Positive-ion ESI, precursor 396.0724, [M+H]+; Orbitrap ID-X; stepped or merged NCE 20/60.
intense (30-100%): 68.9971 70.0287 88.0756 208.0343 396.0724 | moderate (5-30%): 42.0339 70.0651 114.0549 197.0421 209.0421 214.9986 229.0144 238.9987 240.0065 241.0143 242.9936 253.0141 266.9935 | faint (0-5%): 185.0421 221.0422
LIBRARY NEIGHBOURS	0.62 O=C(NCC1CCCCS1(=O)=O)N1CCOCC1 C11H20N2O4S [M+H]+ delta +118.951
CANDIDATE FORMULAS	C12H19FN5O3PS2 (+0.1 ppm), C21H17NO3S2 (+0.3 ppm), C9H17F3N5O5PS (+2.8 ppm); 91 CHNOPSFCl formulas within 5 ppm
FORMULA	C21H17NO3S2
FRAGMENTS	88.0756 C4H10NO+; 70.0651 C4H8N+; 70.0287 C3H4NO+
SMILES	O=c1cc(-c2cccc3c2Sc2ccccc2S3)oc(N2CCOCC2)c1
